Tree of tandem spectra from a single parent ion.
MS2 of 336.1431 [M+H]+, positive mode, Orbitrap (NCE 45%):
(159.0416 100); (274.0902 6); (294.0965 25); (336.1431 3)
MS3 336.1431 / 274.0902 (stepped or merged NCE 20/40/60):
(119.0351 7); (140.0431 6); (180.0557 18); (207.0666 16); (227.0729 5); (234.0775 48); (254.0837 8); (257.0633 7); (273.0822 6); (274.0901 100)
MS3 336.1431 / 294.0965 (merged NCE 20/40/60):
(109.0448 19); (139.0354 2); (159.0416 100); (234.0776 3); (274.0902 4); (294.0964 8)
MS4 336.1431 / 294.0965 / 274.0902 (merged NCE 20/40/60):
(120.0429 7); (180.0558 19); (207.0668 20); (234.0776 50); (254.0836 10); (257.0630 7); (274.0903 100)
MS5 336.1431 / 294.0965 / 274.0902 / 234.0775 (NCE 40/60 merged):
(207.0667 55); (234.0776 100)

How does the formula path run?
C16H17F3N5+, minus C3H7F gives C13H10F2N5+
C16H17F3N5+, minus C3H6 gives C13H11F3N5+, minus FH gives C13H10F2N5+, minus F2H2 gives C13H8N5+
FORMULA	C16H16F3N5
CLASS	Imidazopyrimidines / Purines and purine derivatives
NAME	Longdaysin
SMILES	CC(C)n1cnc2c(NCc3cccc(C(F)(F)F)c3)ncnc21
